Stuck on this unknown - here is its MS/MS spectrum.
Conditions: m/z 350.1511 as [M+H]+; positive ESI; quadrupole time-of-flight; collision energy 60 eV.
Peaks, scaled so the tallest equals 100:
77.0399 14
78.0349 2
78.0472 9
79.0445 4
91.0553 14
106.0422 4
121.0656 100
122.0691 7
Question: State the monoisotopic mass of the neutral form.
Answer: 349.1426
Question: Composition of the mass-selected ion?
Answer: C20H20N3O3+
Question: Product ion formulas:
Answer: 121.0656 C8H9O+, 91.0553 C7H7+, 78.0472 C6H6+, 77.0399 C6H5+
Question: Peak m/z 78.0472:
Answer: C6H6+
Question: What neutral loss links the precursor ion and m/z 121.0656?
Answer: C12H11N3O2
Question: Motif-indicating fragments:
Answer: 121.0656 = methoxybenzyl; 91.0553 = benzyl/tropylium; 77.0399 = phenyl
Question: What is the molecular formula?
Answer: C20H19N3O3
Question: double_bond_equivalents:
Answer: 13
Question: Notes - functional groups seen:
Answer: amide, methoxy, benzene ring, pyridine
Question: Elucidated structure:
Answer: COc1ccc(CN(C(=O)c2cc(-c3cccnc3)on2)C2CC2)cc1
